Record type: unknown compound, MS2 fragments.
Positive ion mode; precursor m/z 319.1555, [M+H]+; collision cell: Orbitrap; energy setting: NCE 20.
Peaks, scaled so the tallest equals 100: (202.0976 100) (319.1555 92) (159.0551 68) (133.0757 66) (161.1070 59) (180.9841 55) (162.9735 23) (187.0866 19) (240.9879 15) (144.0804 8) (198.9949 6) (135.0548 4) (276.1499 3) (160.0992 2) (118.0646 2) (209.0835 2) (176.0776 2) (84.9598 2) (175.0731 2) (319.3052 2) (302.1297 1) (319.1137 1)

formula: C19H18N4O
groups: urea; benzene ring; indole
smiles: O=C(NCCn1ccc2ccccc21)Nc1c[nH]c2ccccc12
